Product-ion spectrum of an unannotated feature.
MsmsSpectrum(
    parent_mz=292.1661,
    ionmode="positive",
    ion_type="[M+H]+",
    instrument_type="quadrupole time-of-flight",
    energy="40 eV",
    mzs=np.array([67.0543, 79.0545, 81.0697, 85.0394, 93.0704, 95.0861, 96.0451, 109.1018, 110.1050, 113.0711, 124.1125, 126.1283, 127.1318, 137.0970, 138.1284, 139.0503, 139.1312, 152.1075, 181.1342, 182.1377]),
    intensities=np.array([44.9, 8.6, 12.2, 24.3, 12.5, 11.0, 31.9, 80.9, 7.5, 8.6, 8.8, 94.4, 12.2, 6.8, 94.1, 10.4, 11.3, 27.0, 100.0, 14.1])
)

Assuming [M+H]+, what neutral mass results? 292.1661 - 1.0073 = 291.1588 Da.
Only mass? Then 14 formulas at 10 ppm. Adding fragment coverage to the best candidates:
C15H21N3O3 +1.8 ppm, 93%
C12H22FN3O4 -2.1 ppm, 91%
C10H22ClN7O +4.8 ppm, 93%
C9H22N7O2P +5.4 ppm, 95%
C12H25N3O3S -9.8 ppm, 91%
Tied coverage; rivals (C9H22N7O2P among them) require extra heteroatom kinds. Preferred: C15H21N3O3, +1.8 ppm, RDBE 7.
Here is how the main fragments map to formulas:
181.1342 C10H17N2O+, loss of C5H5NO2
152.1075 C9H14NO+, loss of C6H8N2O2
138.1284 C9H16N+, loss of C6H6N2O3
126.1283 C8H16N+, loss of C7H6N2O3
109.1018 C8H13+, loss of C7H9N3O3
96.0451 C5H6NO+, loss of C10H16N2O2
93.0704 C7H9+, loss of C8H13N3O3
85.0394 C3H5N2O+, loss of C12H17NO2
67.0543 C5H7+, loss of C10H15N3O3
Annotation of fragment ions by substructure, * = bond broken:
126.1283 *NC1(*)CCCCCCC1
109.1018 *C1(*)CCCCCCC1
96.0451 *Cc1cc(C)on1
In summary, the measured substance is Cc1cc(CN2C(=O)NC3(CCCCCCC3)C2=O)no1, of composition C15H21N3O3.
